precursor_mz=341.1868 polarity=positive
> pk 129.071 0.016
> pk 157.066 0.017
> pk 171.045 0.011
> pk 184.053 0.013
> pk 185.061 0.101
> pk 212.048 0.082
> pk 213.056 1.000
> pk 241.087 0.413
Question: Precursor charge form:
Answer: [M+H]+
Question: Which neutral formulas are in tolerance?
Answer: C20H24N2O3 (+2.4 ppm), C17H28ClF3O (+4.2 ppm), C10H22F6N6 (-4.4 ppm); 41 CHNOPSFCl formulas within 10 ppm
Question: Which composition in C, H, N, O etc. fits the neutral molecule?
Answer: C20H24N2O3
Question: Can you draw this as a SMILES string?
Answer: CCOc1ccccc1Oc1ccccc1C(=O)N1CCC(N)CC1
Question: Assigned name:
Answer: 1-[2-(2-ethoxyphenoxy)benzoyl]piperidin-4-amine
Question: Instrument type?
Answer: Bruker timsTOF Pro 2
Question: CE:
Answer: 40 eV
Question: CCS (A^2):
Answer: 180.2
